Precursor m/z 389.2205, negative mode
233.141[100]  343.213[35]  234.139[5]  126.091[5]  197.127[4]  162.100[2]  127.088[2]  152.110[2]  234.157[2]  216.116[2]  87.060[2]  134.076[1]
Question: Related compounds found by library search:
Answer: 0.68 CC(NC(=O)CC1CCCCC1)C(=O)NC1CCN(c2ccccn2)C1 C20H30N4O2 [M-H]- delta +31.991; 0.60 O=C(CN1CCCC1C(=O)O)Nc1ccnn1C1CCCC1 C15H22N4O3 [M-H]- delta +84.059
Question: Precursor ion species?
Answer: [M+HCOO]-
Question: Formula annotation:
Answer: C19H28N4O2
Question: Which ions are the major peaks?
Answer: 343.213 C19H27N4O2-; 234.139 C13H18N2O2-; 233.141 C12H17N4O-
Question: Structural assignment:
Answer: CC(NC(=O)C1CCCCC1)C(=O)NC1CCN(c2ccccn2)C1
Question: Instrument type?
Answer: Bruker timsTOF Pro 2
Question: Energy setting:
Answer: 40 eV
Question: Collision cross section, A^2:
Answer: 199.8
